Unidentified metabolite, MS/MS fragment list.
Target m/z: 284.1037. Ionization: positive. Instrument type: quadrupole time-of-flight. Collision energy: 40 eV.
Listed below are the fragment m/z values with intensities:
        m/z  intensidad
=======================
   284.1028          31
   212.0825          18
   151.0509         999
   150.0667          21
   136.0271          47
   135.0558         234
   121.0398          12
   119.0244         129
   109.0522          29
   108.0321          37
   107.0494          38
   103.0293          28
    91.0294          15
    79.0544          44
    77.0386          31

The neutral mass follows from [M+H]+ as 284.1037 - 1.0073 = 283.0964 Da.
Searched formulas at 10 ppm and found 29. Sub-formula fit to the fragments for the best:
C12H14FN3O4 -1.5 ppm, 99%
C15H13N3O3 +2.6 ppm, 100%
C9H14N7O2P +6.2 ppm, 100%
C8H10FN9O2 +8.0 ppm, 100%
C12H17N3O3S -9.3 ppm, 99%
Candidate C15H13N3O3 preferred (+2.6 ppm, RDBE 11); candidates such as C9H14N7O2P achieve the same coverage only with more heteroatom kinds.
The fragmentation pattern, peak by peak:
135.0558 C7H7N2O+, loss of C8H7NO2
108.0321 C5H4N2O+, loss of C10H10NO2
107.0494 C7H7O+, loss of C8H7N3O2
79.0544 C6H7+, loss of C9H7N3O3
77.0386 C6H5+, loss of C9H9N3O3
Rough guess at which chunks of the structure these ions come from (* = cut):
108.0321 *c1noc(C2CC2*)n1
107.0494 *C1CC1c1ccco1
Conclusion: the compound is COc1cc(-c2noc(C3CC3c3ccco3)n2)ccn1, formula C15H13N3O3.
